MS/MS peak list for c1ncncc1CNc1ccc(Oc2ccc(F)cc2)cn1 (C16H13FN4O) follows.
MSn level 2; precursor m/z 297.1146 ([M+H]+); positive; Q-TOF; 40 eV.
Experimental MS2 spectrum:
204.0699	100 C11H9FN2O+
109.0402	33 C5H5N2O+
191.0927	23
188.0518	22 C11H7FNO+
177.0592	19
133.0437	14
270.1080	9
203.0628	9 C11H8FN2O+
148.0566	8
149.0648	7
123.0243	7
81.0459	7
217.0764	7
176.0750	6 C10H9FN2+
93.0445	6 C5H5N2+
131.0618	6
